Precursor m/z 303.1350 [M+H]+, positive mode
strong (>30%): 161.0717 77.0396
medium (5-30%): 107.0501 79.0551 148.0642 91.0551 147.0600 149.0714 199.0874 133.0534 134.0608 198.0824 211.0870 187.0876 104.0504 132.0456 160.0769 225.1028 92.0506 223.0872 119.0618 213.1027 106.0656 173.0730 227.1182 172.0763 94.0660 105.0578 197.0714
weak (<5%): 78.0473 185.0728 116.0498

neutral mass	302.1267
formula	C16H18N2O4
fragments	161.0717 C9H9N2O+, 148.0642 C8H8N2O+, 107.0501 C7H7O+, 79.0551 C6H7+, 77.0396 C6H5+
diagnostic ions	77.0396 = phenyl
name	rac-(3aR,7aR)-2-(5-methyl-1,3-benzoxazol-2-yl)-octahydropyrano[3,4-c]pyrrole-7a-carboxylic acid
smiles	Cc1ccc2oc(N3CC4COCCC4(C(=O)O)C3)nc2c1
instrument	Bruker timsTOF Pro 2
collision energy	60 eV
ccs	171.4
